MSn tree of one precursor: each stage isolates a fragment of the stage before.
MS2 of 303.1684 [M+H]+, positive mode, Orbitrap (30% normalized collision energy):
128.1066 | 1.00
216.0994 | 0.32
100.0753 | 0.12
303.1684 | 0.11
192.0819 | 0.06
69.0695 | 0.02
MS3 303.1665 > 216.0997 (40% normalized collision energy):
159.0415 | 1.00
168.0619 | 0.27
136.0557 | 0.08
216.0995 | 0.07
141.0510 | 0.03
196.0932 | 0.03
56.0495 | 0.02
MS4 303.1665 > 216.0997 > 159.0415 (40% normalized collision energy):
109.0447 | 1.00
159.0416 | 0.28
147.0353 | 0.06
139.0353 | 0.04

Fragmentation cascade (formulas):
C15H22F3N2O+ -(C4H9NO)-> C11H13F3N+ -(C3H7N)-> C8H6F3+
{"formula": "C15H21F3N2O", "smiles": "FC(F)(F)c1ccccc1CNCCCN1CCOCC1"}
